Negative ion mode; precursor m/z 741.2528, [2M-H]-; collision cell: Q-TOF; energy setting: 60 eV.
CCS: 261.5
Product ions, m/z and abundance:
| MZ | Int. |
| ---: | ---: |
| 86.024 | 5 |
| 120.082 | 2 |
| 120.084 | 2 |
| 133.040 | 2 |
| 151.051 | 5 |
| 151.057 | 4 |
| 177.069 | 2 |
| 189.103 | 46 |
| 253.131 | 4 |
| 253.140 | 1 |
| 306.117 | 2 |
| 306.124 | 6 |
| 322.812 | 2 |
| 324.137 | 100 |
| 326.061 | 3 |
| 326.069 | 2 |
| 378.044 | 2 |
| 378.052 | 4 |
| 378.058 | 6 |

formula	C19H21N3O3S
precursor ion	C38H41N6O6S2-
groups	amide; thioether; benzene ring; pyridine
smiles	Cc1ccc(C(=O)N2CSCC2C(=O)Nc2ccc(C)c(C)c2)c(=O)[nH]1
